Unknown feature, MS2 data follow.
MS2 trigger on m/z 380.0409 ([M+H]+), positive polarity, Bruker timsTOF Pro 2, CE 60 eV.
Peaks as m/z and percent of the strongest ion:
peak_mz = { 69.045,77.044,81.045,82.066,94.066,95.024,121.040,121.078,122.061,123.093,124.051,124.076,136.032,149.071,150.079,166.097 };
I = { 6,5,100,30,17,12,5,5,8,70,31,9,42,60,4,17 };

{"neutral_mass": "379.0332", "precursor_ion": "C16H16BrFN3O2+", "fragments": "149.071 C8H9N2O+, 124.051 C5H6N3O+, 81.045 C4H5N2+", "formula": "C16H15BrFN3O2", "rdbe": "10", "groups": "amide; benzene ring; pyrazole; aryl fluoride; aryl bromide", "smiles": "O=C(NC1COc2cc(F)c(Br)cc21)c1cnn2c1CCCC2"}
